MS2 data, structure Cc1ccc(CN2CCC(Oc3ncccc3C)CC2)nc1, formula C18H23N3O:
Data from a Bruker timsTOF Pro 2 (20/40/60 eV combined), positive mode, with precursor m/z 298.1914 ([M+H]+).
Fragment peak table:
strong (>30%): 106.066 189.140
medium (5-30%): 77.040 79.055 135.093
weak (<5%): 158.097 298.192
Collision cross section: 176.5
